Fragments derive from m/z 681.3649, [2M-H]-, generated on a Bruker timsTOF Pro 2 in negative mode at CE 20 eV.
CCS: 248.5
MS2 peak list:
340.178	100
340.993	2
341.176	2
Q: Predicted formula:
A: C18H23N5O2
Q: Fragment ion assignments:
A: 340.178 C18H22N5O2-
